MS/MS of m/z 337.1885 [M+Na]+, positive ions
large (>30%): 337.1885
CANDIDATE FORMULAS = C19H26N2O2 (-0.5 ppm), C9H24F2N8O2 (+0.8 ppm), C10H28FN6O2P (-0.8 ppm), C16H30ClF3 (+1.5 ppm), C16H27FN2O3 (-4.1 ppm); 11 CHNOPSFCl formulas within 5 ppm
FORMULA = C19H26N2O2
INSTRUMENT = Orbitrap ID-X
COLLISION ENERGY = merged NCE 20/45/60
